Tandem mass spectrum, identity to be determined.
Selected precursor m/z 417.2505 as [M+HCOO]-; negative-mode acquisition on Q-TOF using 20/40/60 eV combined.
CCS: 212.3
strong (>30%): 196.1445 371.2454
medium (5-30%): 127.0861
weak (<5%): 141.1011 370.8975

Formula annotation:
C21H32N4O2
Predicted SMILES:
Cc1cccc(C)c1CCNC(=O)N1CCN(C(=O)C2CCCN2C)CC1
